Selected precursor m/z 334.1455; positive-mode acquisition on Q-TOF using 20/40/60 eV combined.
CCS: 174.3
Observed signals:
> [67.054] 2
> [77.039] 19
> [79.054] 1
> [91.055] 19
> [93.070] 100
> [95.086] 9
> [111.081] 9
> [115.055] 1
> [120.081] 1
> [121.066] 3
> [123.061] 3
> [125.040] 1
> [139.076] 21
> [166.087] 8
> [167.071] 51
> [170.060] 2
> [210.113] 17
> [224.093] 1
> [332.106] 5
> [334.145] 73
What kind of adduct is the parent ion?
[M+H]+
neutral_monoisotopic_mass:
333.1376
Assign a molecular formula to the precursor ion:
C18H21FNO4+
Base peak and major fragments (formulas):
139.076 C8H11O2+; 93.070 C7H9+; 91.055 C7H7+
Write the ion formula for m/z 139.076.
C8H11O2+
What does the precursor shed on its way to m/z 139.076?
C10H10FNO2
Is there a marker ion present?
91.055 = benzyl/tropylium; 77.039 = phenyl
Which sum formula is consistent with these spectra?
C18H20FNO4
What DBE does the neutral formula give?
9
Notes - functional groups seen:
carboxylic acid; amide; benzene ring; aryl fluoride
Which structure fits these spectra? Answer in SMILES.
O=C(O)C12CCC(C(=O)N3CCOc4cccc(F)c4C3)(CC1)C2
